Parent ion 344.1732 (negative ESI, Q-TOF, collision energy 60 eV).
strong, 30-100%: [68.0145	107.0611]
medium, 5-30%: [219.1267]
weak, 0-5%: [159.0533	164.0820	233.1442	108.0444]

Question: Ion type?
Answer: [M-H]-
Question: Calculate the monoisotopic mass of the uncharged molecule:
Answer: 345.1801
Question: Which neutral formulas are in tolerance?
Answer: C17H23N5O3 (+1.1 ppm), C14H27ClF3N3O (+2.9 ppm), C15H20FN9 (-6.1 ppm); 36 CHNOPSFCl formulas within 10 ppm
Question: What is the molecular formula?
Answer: C17H23N5O3
Question: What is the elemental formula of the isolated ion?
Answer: C17H22N5O3-
Question: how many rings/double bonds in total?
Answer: 9
Question: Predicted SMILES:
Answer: CC1Cc2c(C(=O)N3CCN(Cc4ccon4)CC3)n[nH]c2C(C)O1
